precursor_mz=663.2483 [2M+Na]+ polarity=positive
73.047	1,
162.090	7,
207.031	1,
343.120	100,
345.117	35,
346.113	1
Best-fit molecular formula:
C17H21ClN2O2
Formula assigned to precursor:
C34H42Cl2N4NaO4+
Can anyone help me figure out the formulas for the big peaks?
162.090 C8H13NNaO+
What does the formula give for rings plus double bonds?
8
Functional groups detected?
urea, benzene ring, pyrrolidine, aryl chloride
Proposed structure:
CC(NC(=O)N1CC2C3CCC(O3)C2C1)c1cccc(Cl)c1
Instrument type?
Bruker timsTOF Pro 2
Energy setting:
60 eV
Collision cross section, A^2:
239.4
